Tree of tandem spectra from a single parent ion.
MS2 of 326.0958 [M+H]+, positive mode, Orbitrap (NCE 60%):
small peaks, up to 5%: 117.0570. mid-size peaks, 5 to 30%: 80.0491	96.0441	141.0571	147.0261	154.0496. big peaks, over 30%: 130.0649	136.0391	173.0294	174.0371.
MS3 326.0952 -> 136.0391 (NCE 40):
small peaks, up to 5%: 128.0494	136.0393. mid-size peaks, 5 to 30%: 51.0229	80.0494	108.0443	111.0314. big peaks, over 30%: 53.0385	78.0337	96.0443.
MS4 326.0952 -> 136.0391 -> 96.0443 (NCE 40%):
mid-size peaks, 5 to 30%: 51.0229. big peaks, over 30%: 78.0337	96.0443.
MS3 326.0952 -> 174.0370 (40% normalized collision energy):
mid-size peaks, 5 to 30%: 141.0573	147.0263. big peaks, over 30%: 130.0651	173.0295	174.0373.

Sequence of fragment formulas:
C17H16N3O2S+ -(C10H10N2S)-> C7H6NO2+ -(C2O)-> C5H6NO+
C17H16N3O2S+ -(C7H8N2O2)-> C10H8NS+
1. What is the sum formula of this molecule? C17H15N3O2S
2. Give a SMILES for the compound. COc1ncccc1C(=O)NCc1cccnc1-c1ccsc1
